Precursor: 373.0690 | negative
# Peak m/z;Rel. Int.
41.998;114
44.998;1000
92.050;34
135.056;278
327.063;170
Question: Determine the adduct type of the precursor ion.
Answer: [M+HCOO]-
Question: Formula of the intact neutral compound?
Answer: C17H16N2OS2
Question: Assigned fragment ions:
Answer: 327.063 C17H15N2OS2-, 135.056 C7H7N2O-, 92.050 C6H6N-, 41.998 CNO-
Question: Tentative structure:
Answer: O=C(NCCc1ccc(-c2cccs2)s1)Nc1ccccc1
Question: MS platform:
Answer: Orbitrap ID-X
Question: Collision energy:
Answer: NCE 15%
